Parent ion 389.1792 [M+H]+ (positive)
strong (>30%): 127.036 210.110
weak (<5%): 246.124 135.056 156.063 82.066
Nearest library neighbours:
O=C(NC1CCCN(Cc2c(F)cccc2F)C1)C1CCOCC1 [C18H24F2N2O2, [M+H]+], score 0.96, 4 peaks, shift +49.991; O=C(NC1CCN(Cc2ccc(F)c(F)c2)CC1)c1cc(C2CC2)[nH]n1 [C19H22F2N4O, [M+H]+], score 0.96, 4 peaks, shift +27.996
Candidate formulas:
C20H22F2N4O2 (+2.2 ppm), C12H27ClF2N8S (-4.3 ppm), C22H29ClN2S (-5.3 ppm), C19H24N4O5 (-7.1 ppm); 101 CHNOPSFCl formulas within 10 ppm
What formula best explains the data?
C20H22F2N4O2
What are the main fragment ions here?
246.124 C13H16N3O2+, 210.110 C12H14F2N+, 127.036 C7H5F2+
The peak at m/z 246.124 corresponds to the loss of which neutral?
C7H7F2N
What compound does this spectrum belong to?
N2-{1-[(2,6-difluorophenyl)methyl]piperidin-3-yl}-4-methylpyridine-2,5-dicarboxamide
Translate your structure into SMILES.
Cc1cc(C(=O)NC2CCCN(Cc3c(F)cccc3F)C2)ncc1C(N)=O
Instrument:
Bruker timsTOF Pro 2
CE:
40 eV
CCS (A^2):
199.8
